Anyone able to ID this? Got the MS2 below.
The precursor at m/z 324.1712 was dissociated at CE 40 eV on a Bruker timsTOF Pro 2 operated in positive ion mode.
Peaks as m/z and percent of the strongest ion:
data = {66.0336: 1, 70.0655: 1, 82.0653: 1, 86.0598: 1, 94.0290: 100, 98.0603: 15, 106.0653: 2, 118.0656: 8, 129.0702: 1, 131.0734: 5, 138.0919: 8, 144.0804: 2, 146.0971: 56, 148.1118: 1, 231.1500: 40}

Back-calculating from [M+H]+, 324.1712 - 1.0073 yields a neutral mass of 323.1639 Da.
Mass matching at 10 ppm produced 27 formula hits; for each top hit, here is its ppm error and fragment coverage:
C19H21N3O2 +1.7 ppm, 98%
C16H22FN3O3 -1.8 ppm, 98%
C9H19F2N9O2 +2.9 ppm, 94%
C12H18FN9O +6.5 ppm, 98%
C16H25N3O2S -8.7 ppm, 98%
Fragment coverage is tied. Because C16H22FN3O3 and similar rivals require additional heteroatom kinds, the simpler C19H21N3O2 is chosen (+1.7 ppm; RDBE 11).
Observed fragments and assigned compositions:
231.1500 C14H19N2O+, loss of C5H3NO
146.0971 C10H12N+, loss of C9H10N2O2
138.0919 C8H12NO+, loss of C11H10N2O
131.0734 C9H9N+, loss of C10H13N2O2
118.0656 C8H8N+, loss of C11H14N2O2
98.0603 C5H8NO+, loss of C14H14N2O
94.0290 C5H4NO+, loss of C14H18N2O
Annotation: c1(C(=O)N2CC(CCN3CCCC3=O)c3ccccc32)cc[nH]c1, C19H21N3O2
